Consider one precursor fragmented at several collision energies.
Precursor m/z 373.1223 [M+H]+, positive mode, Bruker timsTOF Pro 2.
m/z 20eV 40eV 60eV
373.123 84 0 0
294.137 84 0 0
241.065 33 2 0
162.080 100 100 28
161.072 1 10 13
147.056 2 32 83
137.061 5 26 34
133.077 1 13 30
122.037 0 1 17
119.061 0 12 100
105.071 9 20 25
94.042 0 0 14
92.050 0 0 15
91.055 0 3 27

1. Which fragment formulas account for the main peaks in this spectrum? 294.137 C18H18N2O2+, 162.080 C9H10N2O+, 161.072 C9H9N2O+, 105.071 C8H9+, 91.055 C7H7+
2. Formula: C19H20N2O4S
3. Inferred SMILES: c1cccc(CCc2nc(Cc3ccc(S(C)(=O)=O)c(OC)c3)no2)c1
